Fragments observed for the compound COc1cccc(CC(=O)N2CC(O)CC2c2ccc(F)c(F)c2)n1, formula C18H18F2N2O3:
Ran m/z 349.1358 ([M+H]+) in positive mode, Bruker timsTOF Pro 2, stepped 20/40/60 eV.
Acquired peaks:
# m/z  intensità
77.039  86
79.055  58
92.050  51
94.066  63
107.037  58
122.061  999
150.055  200
209.093  145
331.126  179
349.137  464
CCS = 178.8
